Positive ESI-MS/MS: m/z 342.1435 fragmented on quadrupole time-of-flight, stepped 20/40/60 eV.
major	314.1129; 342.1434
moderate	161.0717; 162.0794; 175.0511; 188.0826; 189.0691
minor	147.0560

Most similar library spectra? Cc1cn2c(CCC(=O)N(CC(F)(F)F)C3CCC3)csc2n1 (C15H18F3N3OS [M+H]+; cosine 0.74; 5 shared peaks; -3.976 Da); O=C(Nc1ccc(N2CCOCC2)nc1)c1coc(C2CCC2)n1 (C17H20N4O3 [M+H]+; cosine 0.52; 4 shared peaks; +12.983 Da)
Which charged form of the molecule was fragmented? [M+H]+
Give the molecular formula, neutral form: C16H18F3N3O2
rdbe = 8
Which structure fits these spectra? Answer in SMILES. C1CC(CNC(=O)c2ccc3oc(N(C)C)nc3c2)(C(F)(F)F)C1
